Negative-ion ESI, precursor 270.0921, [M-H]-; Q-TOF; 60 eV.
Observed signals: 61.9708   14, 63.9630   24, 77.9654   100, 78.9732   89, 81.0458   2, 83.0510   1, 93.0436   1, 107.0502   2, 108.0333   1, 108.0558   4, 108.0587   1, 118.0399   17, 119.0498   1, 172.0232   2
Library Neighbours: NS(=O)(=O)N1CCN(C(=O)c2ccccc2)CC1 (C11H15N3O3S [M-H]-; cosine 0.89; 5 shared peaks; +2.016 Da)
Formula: C11H17N3O3S
Fragments: 78.9732 HNO2S-; 77.9654 NO2S-; 63.9630 O2S-; 61.9708 NOS-
Smiles: NS(=O)(=O)c1cccnc1N1CCCC(CO)C1
